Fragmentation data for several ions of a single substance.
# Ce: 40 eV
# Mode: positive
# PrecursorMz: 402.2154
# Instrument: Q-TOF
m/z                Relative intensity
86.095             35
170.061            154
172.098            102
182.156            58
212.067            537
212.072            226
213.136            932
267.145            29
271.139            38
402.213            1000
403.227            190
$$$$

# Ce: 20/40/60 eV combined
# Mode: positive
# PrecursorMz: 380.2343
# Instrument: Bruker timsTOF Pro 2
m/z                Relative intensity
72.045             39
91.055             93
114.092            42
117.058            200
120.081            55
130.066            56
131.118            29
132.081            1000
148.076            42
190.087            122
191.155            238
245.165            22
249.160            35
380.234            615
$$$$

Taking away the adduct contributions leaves 379.2262 from 402.2154 as [M+Na]+, 379.2270 from 380.2343 as [M+H]+.
1. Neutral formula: C23H29N3O2
2. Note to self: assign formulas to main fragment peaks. from the [M+H]+ precursor, 191.155 C12H19N2+, 190.087 C11H12NO2+, 132.081 C9H10N+, 117.058 C8H7N+, 91.055 C7H7+
3. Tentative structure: CCCN(C(=O)CCNC(=O)Cc1ccccc1)C1CCCc2cccnc21
